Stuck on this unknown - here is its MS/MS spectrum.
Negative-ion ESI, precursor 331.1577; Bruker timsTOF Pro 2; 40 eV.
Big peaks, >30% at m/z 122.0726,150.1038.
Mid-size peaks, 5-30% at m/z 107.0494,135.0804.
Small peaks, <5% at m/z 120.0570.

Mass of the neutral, [M-H]- basis: 331.1577 + 1.0073 = 332.1650 Da
Neutral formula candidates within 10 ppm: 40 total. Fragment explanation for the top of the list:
C17H21FN4O2 +0.4 ppm, 100%
C16H28O5S -2.3 ppm, 100%
C19H24O5 +7.8 ppm, 100%
Tie-break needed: C17H21FN4O2 = C19H24O5 on fragment coverage. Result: C17H21FN4O2 (+0.4 ppm, RDBE 9).
Annotated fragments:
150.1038 C8H12N3-, loss of C9H8FNO2
122.0726 C6H8N3-, loss of C11H12FNO2
107.0494 C7H7O-, loss of C10H13FN4O
Substructures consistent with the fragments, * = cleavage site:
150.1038 *Nc1cc(C2CCC2)nn1C
107.0494 *c1cc(*)cc(OC)c1
Structure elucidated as COc1cc(F)cc(CNC(=O)Nc2cc(C3CCC3)nn2C)c1; its formula is C17H21FN4O2.
